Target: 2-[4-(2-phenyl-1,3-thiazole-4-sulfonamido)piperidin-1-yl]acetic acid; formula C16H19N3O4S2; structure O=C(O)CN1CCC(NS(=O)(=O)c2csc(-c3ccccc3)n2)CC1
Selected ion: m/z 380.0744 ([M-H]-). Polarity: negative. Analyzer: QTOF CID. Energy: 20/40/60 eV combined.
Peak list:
strong (>30%): 380.075 336.085
medium (5-30%): 238.996 174.025 160.023
weak (<5%): 77.966
CCS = 192.2
